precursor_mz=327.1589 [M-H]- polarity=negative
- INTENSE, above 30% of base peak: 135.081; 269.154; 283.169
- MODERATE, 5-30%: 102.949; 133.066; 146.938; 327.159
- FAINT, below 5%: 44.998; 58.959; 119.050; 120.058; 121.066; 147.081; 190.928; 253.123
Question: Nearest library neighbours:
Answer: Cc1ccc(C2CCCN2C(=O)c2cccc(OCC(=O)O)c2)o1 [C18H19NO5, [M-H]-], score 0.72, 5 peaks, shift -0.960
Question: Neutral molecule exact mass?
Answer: 328.1675
Question: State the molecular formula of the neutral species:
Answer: C20H24O4
Question: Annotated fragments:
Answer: 283.169 C19H23O2-; 269.154 C18H21O2-; 135.081 C9H11O-; 133.066 C9H9O-; 121.066 C8H9O-
Question: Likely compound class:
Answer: Diphenylmethanes
Question: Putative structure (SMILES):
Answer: Cc1cc(OCC(=O)O)cc(C)c1Cc1ccc(O)c(C(C)C)c1
Question: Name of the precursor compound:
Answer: Sobetirome
Question: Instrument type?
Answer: Orbitrap ID-X, MSn scans merged into one pseudo-MS2
Question: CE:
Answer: NCE 20/30/40/60 merged
